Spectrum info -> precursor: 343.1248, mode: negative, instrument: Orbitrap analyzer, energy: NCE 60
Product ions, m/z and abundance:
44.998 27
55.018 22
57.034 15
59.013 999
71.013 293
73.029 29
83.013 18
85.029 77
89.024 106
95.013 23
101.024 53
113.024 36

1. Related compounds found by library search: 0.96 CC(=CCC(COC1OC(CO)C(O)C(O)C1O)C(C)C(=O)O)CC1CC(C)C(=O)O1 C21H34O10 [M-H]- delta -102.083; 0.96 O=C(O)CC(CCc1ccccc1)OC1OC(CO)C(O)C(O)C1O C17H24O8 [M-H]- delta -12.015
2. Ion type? [M-H]-
3. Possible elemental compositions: C12H24O11 (+0.6 ppm), C16H25ClN2O2S (-1.3 ppm), C15H14F2N8 (+3.3 ppm), C19H18F2N2O2 (-4.5 ppm); 35 CHNOPSFCl formulas within 5 ppm
4. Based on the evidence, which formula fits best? C12H24O11
5. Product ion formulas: 101.024 C4H5O3-, 89.024 C3H5O3-, 85.029 C4H5O2-, 71.013 C3H3O2-, 59.013 C2H3O2-
6. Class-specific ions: 113.024 = hexuronic-acid or hexose ring fragment; 59.013 = acetate or sugar cross-ring ion
7. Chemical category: Lipids and lipid-like molecules > Fatty Acyls > Fatty acyl glycosides
8. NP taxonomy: Carbohydrates / Saccharides / Disaccharides
9. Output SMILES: OCC(O)C(O)C(OC1OC(CO)C(O)C(O)C1O)C(O)CO
10. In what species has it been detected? Helianthus annuus
